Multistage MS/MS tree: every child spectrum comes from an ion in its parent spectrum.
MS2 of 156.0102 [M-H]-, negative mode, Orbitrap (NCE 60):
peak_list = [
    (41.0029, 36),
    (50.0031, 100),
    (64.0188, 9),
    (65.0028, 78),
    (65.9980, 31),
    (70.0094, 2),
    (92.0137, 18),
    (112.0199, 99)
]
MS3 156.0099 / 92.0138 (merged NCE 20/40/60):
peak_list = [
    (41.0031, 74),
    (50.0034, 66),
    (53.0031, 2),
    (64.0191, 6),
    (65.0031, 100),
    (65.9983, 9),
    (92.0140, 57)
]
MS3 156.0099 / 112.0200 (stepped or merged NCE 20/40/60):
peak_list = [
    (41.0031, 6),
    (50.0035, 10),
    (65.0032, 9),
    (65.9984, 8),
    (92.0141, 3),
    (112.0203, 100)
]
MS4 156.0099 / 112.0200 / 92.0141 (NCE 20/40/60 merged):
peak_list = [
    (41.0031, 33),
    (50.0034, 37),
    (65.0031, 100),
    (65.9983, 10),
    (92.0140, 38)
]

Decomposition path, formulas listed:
C6H3FNO3-, minus CHFO2 gives C5H2NO-
C6H3FNO3-, minus CO2 gives C5H3FNO-, minus FH gives C5H2NO-
Deduce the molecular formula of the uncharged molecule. C6H4FNO3. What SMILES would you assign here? O=C(O)c1c[nH]cc(F)c1=O.
